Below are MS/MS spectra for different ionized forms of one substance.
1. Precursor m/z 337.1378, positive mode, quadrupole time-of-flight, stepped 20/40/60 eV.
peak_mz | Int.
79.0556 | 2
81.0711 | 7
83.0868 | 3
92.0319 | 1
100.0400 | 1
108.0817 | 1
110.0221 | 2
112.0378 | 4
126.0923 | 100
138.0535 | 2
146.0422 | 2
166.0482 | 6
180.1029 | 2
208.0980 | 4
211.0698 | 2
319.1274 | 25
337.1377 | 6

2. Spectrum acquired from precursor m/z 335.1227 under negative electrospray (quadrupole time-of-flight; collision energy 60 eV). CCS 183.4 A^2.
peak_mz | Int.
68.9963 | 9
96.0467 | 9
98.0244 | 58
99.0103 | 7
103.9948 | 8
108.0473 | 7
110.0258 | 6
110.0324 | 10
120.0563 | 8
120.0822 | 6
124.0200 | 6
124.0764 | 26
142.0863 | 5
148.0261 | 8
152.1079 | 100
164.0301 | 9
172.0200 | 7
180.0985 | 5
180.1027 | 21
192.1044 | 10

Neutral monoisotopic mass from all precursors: 336.1305 from 337.1378 as [M+H]+; 336.1300 from 335.1227 as [M-H]-.
FORMULA: C14H19F3N2O4
FRAGMENTS: from the [M-H]- precursor, 180.1027 C10H14NO2-; 152.1079 C9H14NO-; 124.0764 C7H10NO-; 98.0244 C4H4NO2-; 68.9963 CF3-
SMILES: O=C(O)C1CCC(NC(=O)C2CC(=O)N(CC(F)(F)F)C2)CC1
